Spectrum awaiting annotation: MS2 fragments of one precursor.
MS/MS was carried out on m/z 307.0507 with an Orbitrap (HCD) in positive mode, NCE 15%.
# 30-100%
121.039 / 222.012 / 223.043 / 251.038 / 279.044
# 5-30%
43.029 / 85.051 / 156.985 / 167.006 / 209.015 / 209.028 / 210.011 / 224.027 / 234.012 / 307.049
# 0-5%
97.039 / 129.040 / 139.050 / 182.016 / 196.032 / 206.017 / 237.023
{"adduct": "[M+H]+", "formula": "C12H8ClFN6O", "smiles": "Nc1nnnn1N=Cc1ccc(-c2ccc(F)c(Cl)c2)o1"}
